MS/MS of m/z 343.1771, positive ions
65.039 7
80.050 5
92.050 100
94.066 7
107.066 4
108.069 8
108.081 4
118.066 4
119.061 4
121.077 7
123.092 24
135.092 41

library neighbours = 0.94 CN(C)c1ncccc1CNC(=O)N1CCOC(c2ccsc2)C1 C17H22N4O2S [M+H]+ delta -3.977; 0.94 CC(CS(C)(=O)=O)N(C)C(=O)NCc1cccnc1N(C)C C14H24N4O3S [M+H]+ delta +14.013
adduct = [M+H]+
formula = C18H22N4O3
fragments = 135.092 C8H11N2+; 123.092 C7H11N2+; 108.069 C6H8N2+; 92.050 C6H6N+; 65.039 C5H5+
smiles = CN(C)c1ncccc1CNC(=O)NCC1COc2ccccc2O1
instrument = Bruker timsTOF Pro 2
collision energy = 60 eV
ccs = 178.6
